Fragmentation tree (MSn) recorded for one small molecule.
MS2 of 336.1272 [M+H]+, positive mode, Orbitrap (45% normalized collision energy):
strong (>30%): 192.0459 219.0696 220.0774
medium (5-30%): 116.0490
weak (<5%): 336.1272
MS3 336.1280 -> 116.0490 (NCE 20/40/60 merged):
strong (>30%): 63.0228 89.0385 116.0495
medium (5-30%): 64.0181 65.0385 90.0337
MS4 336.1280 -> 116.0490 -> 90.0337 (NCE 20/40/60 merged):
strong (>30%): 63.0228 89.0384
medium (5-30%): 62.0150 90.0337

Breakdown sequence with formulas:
C18H18N5S+ -(C10H12N4S)-> C8H6N+ -(C2H2)-> C6H4N+
Write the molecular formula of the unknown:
C18H17N5S
Which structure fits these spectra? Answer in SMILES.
CCn1c(SCc2ccccc2C#N)nnc1-c1ccc(N)cc1
Proposed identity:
2-({[5-(4-aminophenyl)-4-ethyl-4H-1,2,4-triazol-3-yl]sulfanyl}methyl)benzonitrile
